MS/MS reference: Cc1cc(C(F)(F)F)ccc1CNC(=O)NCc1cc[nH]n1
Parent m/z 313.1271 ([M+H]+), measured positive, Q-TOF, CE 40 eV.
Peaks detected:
strong (>30%): 81.0452 [C4H5N2+] 173.0582 [C9H8F3+]
medium (5-30%): 98.0716 [C4H8N3+]
weak (<5%): 133.0455
Collision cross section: 242.7
